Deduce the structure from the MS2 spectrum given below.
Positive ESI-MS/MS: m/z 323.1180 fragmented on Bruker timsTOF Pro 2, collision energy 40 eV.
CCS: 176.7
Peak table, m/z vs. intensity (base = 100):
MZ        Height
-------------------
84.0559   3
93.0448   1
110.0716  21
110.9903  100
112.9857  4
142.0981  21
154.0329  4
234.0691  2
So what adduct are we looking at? [M+H]+. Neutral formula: C14H18N4O3S. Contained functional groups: amide, methoxy, thiophene, pyrazole. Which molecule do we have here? N-[1-(2-methoxyethyl)-1H-pyrazol-3-yl]-2-[(thiophen-2-yl)formamido]propanamide. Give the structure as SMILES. COCCn1ccc(NC(=O)C(C)NC(=O)c2cccs2)n1.
